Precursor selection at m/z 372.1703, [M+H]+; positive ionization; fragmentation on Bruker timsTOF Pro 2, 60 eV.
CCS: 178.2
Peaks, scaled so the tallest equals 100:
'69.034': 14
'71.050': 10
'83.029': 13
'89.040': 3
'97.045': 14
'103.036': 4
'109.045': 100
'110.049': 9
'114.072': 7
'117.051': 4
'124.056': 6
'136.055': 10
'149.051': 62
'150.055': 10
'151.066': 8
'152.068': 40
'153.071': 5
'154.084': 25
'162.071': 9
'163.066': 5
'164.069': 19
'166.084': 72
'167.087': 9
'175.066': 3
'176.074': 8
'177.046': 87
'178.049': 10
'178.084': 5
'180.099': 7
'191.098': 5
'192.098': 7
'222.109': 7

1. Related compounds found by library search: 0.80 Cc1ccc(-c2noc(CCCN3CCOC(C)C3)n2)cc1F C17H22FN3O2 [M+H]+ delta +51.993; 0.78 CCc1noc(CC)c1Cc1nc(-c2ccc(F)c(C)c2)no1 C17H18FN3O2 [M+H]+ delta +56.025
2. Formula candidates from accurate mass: C15H23ClFN7O (-1.7 ppm), C18H21F4N3O (+2.6 ppm), C14H29NO8S (+4.4 ppm), C16H26N3O5P (+5.4 ppm), C15H22FN5O5 (+6.8 ppm); 67 CHNOPSFCl formulas within 10 ppm
3. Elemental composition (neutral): C18H21F4N3O
4. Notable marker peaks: 109.045 = fluorobenzyl
5. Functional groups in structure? tertiary amine; benzene ring; piperidine; trifluoromethyl; aryl fluoride
6. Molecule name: 1-{3-[3-(3-fluoro-4-methylphenyl)-1,2,4-oxadiazol-5-yl]propyl}-4-(trifluoromethyl)piperidine
7. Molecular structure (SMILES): Cc1ccc(-c2noc(CCCN3CCC(C(F)(F)F)CC3)n2)cc1F
